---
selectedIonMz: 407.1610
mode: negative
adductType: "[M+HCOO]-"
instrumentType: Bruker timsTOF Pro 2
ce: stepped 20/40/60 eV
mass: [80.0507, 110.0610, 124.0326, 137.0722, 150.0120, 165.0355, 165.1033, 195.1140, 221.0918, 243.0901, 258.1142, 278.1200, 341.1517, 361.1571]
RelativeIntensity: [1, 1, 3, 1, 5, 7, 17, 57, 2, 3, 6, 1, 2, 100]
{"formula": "C19H23FN2O4", "precursor_ion": "C20H24FN2O6-", "fragments": "361.1571 C19H22FN2O4-, 195.1140 C10H15N2O2-, 165.1033 C9H13N2O-", "smiles": "COc1ccc(CC(=O)N2C(C(=O)NC3CC3)CC3OCCC32)c(F)c1"}
